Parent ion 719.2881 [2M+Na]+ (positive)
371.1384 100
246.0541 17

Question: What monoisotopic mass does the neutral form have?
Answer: 348.1485
Question: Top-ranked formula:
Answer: C18H21FN2O4
Question: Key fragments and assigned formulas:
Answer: 246.0541 C11H10FNNaO3+
Question: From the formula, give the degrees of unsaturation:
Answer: 9
Question: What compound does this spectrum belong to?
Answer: 3-{N-cyclopropyl-1-[2-fluoro-5-(2-oxopyrrolidin-1-yl)phenyl]formamido}-2-methylpropanoic acid
Question: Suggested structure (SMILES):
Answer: CC(CN(C(=O)c1cc(N2CCCC2=O)ccc1F)C1CC1)C(=O)O
Question: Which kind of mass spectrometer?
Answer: Bruker timsTOF Pro 2
Question: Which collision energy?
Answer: stepped 20/40/60 eV
Question: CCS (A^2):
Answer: 251.3
